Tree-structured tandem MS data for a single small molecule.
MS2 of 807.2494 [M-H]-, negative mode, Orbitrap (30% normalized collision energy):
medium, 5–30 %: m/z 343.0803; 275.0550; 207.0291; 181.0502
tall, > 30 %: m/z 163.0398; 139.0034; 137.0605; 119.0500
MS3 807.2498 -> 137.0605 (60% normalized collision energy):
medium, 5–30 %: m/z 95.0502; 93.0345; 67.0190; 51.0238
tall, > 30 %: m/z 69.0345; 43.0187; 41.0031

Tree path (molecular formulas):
C41H43O17- -(C33H34O15)-> C8H9O2-
Which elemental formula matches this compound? C41H44O17. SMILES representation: O=C(C=Cc1ccccc1)OCC=C1C(OC2OC(CO)C(O)C(O)C2O)OC=C(C(=O)OCCc2ccc(O)c(O)c2)C1CC(=O)OCCc1ccc(O)c(O)c1.
